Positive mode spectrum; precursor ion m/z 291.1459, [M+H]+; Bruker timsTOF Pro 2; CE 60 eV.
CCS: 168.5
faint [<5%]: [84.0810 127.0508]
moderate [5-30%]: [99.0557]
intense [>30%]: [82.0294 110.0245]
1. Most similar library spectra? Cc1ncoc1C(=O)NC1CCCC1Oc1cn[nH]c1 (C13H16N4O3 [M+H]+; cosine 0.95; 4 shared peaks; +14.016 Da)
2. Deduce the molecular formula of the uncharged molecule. C14H18N4O3
3. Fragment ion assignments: 110.0245 C5H4NO2+, 99.0557 C4H7N2O+, 84.0810 C5H10N+, 82.0294 C4H4NO+
4. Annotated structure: Cc1ncoc1C(=O)NC1CCCC1Oc1cnn(C)c1
